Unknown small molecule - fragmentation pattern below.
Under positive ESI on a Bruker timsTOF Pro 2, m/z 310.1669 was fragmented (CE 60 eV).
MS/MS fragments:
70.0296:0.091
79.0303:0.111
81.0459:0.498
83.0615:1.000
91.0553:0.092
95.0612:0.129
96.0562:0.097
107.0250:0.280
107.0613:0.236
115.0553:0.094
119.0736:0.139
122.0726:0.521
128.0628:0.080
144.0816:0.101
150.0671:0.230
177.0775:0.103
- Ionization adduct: [M+H]+
- Neutral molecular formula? C17H19N5O
- Functional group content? tertiary amine; benzene ring; piperazine; pyrimidine
- Give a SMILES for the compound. Cc1noc2ncnc(N3CCN(C)CC3c3ccccc3)c12
